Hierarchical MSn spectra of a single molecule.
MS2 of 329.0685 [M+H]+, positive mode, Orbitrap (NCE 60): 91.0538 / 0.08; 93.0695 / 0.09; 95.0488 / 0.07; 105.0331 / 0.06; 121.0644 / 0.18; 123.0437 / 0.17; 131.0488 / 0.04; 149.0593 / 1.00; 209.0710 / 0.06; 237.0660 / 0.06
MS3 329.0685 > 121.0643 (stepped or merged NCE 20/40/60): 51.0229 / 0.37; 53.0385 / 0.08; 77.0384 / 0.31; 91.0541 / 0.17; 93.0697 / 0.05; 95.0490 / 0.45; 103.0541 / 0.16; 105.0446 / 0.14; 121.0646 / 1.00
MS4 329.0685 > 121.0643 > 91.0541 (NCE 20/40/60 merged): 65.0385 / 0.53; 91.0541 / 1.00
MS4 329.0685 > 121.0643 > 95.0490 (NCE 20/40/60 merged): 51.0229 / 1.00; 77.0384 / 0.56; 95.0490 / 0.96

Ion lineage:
C17H14ClN2O3+ -(C9H5ClN2O2)-> C8H9O+ -(CH2O)-> C7H7+
C17H14ClN2O3+ -(C9H5ClN2O2)-> C8H9O+ -(C2H2)-> C6H7O+
{"formula": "C17H13ClN2O3", "smiles": "O=C(Cn1c(Cl)nc2ccccc21)c1ccc2c(c1)OCCO2"}
